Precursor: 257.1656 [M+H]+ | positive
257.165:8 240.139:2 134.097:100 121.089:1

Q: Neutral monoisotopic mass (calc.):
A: 256.1576
Q: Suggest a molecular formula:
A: C16H20N2O
Q: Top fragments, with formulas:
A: 134.097 C9H12N+
Q: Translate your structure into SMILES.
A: CN(C)c1cccc(CNCc2cccc(O)c2)c1
Q: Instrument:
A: Bruker timsTOF Pro 2
Q: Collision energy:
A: 20 eV
